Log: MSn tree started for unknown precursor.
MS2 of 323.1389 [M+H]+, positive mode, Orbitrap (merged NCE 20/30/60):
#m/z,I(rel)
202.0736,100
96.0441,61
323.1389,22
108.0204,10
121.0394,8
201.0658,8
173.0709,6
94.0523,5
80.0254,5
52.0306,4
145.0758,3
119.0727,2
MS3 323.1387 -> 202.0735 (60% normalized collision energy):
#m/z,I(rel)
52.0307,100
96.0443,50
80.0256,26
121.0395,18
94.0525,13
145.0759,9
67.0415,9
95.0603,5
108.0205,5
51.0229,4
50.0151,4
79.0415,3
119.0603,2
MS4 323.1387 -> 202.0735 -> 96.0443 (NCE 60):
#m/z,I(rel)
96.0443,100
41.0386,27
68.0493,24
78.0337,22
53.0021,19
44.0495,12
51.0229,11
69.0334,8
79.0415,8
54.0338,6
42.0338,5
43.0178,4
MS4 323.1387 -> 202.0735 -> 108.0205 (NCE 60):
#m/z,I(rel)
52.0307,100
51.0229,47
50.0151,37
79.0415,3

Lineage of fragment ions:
C19H19N2O3+ -(C8H9O)-> C11H10N2O2+ -(C6H4NO)-> C5H6NO+
C19H19N2O3+ -(C8H9O)-> C11H10N2O2+ -(C5H6N2)-> C6H4O2+
Which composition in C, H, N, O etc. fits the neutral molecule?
C19H18N2O3
Structure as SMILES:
c1cc(C(=O)Nc2ccncc2)oc1COc1cc(C)ccc1C
